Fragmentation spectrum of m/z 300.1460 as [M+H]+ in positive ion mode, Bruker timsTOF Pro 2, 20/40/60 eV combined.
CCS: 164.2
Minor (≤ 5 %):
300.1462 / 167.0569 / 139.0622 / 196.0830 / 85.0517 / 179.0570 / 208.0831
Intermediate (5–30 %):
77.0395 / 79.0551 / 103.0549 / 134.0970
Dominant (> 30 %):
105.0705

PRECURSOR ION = C15H18N5O2+
FRAGMENTS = 134.0970 C9H12N+; 105.0705 C8H9+; 103.0549 C8H7+; 79.0551 C6H7+; 77.0395 C6H5+
FORMULA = C15H17N5O2
RDBE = 10
GROUPS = amide; lactam; benzene ring
SMILES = Cc1ccc(CN2CC(C(=O)Nc3nnc[nH]3)CC2=O)cc1
